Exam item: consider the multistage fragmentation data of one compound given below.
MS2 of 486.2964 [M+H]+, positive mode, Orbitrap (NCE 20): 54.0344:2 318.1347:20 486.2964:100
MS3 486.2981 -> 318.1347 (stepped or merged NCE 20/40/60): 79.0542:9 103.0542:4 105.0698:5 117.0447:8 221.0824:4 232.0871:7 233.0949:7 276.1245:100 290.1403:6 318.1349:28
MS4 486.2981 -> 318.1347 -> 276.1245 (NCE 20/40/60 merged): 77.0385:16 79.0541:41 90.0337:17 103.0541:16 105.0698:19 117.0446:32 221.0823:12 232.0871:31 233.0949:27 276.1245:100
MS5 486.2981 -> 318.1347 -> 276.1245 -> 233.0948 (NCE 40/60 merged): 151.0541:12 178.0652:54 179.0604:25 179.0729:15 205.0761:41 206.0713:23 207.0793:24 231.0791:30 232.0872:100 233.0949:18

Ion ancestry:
C28H36N7O+ -(C10H20N2)-> C18H16N5O+ -(C2H2O)-> C16H14N5+ -(CH3N2)-> C15H11N3+
1. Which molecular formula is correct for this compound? C28H35N7O
2. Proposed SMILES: Cc1ccc(-c2cc3c4nnc(CCC(=O)N5CCN(C6CCCCC6)CC5)n4ccn3n2)cc1C
